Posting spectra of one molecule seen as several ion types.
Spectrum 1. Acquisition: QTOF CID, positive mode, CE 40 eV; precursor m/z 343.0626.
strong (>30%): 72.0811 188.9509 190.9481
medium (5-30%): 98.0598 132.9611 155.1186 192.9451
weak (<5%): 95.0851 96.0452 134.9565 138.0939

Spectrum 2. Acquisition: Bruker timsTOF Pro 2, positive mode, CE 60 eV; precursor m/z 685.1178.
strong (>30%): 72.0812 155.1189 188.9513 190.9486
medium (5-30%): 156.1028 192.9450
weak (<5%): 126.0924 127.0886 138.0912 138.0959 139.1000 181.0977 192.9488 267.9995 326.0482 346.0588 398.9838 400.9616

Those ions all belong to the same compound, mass 342.0553 from 343.0626 as [M+H]+; 342.0553 from 685.1178 as [2M+H]+.
Question: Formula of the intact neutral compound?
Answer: C15H16Cl2N2O3
Question: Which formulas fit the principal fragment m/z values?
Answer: from the [2M+H]+ precursor, 188.9513 C7H3Cl2O2+; 155.1189 C8H15N2O+; 72.0812 C4H10N+
Question: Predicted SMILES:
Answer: O=C(NCC1CC(=O)N(C2CC2)C1)c1c(O)cc(Cl)cc1Cl
